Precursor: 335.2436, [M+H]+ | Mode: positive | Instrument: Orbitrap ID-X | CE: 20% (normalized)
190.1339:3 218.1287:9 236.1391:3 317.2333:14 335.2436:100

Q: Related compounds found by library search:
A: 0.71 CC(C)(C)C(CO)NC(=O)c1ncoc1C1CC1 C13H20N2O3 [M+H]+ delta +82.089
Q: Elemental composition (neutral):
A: C18H30N4O2
Q: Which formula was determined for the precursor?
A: C18H31N4O2+
Q: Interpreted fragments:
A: 317.2333 C18H29N4O+; 218.1287 C12H16N3O+
Q: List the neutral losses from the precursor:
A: H2O (water) to 317.2333
Q: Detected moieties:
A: amide; alcohol; piperidine; pyrimidine
Q: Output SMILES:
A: C(=O)(NC(CO)C(C)CC)C1CCCN(c2nc(C)cc(C)n2)C1
